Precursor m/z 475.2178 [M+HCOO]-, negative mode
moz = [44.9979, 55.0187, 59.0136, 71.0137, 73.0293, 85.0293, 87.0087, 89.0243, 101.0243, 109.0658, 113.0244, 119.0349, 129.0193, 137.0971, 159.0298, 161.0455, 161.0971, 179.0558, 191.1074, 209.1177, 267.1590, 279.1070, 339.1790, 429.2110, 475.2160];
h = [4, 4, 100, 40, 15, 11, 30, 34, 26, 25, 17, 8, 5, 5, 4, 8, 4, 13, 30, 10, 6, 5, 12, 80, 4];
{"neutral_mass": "430.2203", "candidate_formulas": "C21H34O9 (-1.6 ppm), C14H30F3N8O2P (+3.4 ppm), C23H36F2OS2 (+4.7 ppm); 59 CHNOPSFCl formulas within 5 ppm", "formula": "C21H34O9", "fragments": "429.2110 C21H33O9-, 191.1074 C12H15O2-, 109.0658 C7H9O-, 101.0243 C4H5O3-, 89.0243 C3H5O3-, 87.0087 C3H3O3-, 71.0137 C3H3O2-, 59.0136 C2H3O2-", "neutral_losses": "CH2O2 (formic acid from the adduct) to 429.2110", "rdbe": "5", "np_class": "Terpenoids > Sesquiterpenoids > Guaiane sesquiterpenoids", "smiles": "CC1=C2CC(O)(C(C)(C)O)C(OC3OC(CO)C(O)C(O)C3O)CC(C)C2CC1=O", "reported_from": "Gardenia jasminoides", "instrument": "Orbitrap ID-X, MSn scans merged into one pseudo-MS2", "collision_energy": "NCE 15/20/40/60 merged"}
